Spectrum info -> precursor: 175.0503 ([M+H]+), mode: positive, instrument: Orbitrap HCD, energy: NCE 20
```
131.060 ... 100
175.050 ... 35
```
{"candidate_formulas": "C9H6N2O2 (+0.6 ppm), C6H10ClF3 (+4.1 ppm), C4H9F3N2S (-4.8 ppm)", "formula": "C9H6N2O2", "fragments": "131.060 C8H7N2+", "smiles": "O=C(O)c1ccc2ccncc2n1", "name": "1,7-NAPHTHYRIDINE-2-CARBOXYLIC ACID"}
